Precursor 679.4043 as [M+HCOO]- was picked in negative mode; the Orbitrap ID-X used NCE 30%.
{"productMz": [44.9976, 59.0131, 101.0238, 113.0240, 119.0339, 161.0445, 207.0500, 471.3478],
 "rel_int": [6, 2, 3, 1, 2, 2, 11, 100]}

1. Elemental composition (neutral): C36H58O9
2. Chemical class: Prenol lipids
3. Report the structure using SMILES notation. CC1(C)CCC2(C(=O)OC3OC(CO)C(O)C(O)C3O)CCC3(C)C(=CCC4C5(C)CCC(O)C(C)(CO)C5CCC43C)C2C1
